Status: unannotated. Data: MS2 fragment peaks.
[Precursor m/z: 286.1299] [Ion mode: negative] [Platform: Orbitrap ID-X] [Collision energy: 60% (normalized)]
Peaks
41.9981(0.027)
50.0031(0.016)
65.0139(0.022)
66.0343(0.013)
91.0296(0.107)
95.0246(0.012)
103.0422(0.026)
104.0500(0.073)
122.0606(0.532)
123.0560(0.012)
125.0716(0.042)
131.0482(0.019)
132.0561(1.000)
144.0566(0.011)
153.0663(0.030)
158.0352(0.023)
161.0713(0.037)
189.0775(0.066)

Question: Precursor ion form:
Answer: [M-H]-
Question: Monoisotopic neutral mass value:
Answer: 287.1382
Question: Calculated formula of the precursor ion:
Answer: C14H16N5O2-
Question: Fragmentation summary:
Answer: 132.0561 C7H6N3-, 122.0606 C7H8NO-, 91.0296 C5H3N2-
Question: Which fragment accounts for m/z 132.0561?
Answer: C7H6N3-
Question: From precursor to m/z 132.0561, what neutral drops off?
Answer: C7H10N2O2
Question: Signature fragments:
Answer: 41.9981 = cyanate
Question: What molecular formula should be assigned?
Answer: C14H17N5O2
Question: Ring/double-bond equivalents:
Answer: 9
Question: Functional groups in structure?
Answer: amide; secondary amine; benzene ring; pyrrolidine; pyrazole
Question: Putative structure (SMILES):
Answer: N(CC(=O)Nc1ccc2cn[nH]c2c1)C(=O)C1CCCN1
